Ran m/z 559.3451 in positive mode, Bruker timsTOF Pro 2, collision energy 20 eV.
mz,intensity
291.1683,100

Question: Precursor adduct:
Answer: [2M+Na]+
Question: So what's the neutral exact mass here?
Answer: 268.1787
Question: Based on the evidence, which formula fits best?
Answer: C14H24N2O3
Question: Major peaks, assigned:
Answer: 291.1683 C14H24N2NaO3+
Question: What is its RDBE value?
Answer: 4
